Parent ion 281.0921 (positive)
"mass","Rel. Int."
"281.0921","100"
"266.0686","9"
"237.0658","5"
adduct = [M+H]+
formula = C16H12N2O3
fragments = 266.0686 C15H10N2O3+; 237.0658 C14H9N2O2+
class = Alkaloids and derivatives / Indolonaphthyridine alkaloids
np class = Alkaloids; Tryptophan alkaloids
groups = methoxy, benzene ring, pyridine, indole
smiles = COc1c(OC)c2nccc3c4ccccc4n(c1=O)c23
name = 4,5-DIMETHOXYCANTHIN-6-ONE
main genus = Picrasma
instrument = Orbitrap ID-X
collision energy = NCE 20%
